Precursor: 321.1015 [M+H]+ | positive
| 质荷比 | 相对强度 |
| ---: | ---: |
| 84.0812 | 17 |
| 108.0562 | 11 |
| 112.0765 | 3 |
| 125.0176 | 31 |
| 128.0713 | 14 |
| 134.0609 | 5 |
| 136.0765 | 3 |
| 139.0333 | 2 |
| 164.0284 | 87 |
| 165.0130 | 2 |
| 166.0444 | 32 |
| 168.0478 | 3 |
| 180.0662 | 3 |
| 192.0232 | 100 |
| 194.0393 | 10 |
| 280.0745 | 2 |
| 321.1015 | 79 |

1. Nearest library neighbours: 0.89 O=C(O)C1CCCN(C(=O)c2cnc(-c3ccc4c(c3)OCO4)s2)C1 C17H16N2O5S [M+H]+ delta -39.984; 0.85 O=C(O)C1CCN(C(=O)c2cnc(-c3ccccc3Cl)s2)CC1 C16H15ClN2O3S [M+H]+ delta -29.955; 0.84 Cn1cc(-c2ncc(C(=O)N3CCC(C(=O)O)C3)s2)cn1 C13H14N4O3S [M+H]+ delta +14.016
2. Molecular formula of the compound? C14H16N4O3S
3. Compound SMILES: Cn1cc(-c2ncc(C(=O)N3CCCC(C(=O)O)C3)s2)cn1
4. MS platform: Bruker timsTOF Pro 2
5. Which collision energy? 40 eV
6. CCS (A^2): 175.2
